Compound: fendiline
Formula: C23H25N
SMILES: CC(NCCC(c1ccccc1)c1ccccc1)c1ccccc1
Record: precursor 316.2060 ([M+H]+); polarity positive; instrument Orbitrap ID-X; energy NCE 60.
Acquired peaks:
167.0854 <87> C13H11+; 117.0696 <40> C9H9+; 105.0695 <1000> C8H9+; 103.0539 <82> C8H7+; 91.0539 <193> C7H7+; 79.0539 <116> C6H7+; 77.0383 <24> C6H5+
